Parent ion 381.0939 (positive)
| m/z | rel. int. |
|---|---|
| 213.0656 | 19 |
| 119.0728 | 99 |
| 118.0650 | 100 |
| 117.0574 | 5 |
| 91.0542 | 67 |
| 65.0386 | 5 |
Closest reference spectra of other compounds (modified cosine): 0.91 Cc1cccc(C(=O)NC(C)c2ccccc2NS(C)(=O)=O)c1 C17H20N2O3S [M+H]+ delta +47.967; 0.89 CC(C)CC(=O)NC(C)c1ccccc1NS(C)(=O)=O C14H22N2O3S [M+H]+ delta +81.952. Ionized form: [M+H]+. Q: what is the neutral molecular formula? C17H20N2O4S2. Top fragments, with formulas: 119.0728 C8H9N+, 118.0650 C8H8N+, 117.0574 C8H7N+, 91.0542 C7H7+. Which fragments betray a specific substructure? 91.0542 = benzyl/tropylium. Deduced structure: Cc1ccc(S(=O)(=O)N2CCc3ccccc32)c(C)c1NS(C)(=O)=O. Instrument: Orbitrap ID-X, MSn scans merged into one pseudo-MS2. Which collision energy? NCE 15/20/40/60 merged.
